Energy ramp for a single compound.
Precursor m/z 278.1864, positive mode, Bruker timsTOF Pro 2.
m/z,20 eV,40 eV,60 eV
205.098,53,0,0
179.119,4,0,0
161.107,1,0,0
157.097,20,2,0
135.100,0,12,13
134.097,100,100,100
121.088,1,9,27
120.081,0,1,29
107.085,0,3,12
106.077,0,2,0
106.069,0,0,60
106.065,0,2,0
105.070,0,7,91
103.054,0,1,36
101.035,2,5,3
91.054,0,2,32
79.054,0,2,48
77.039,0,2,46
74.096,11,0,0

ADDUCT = [M+H]+
FORMULA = C15H23N3O2
SMILES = Cc1ccc(NCC(=O)NC(=O)NCC(C)C)c(C)c1
NAME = 1-{2-[(2,4-dimethylphenyl)amino]acetyl}-3-(2-methylpropyl)urea
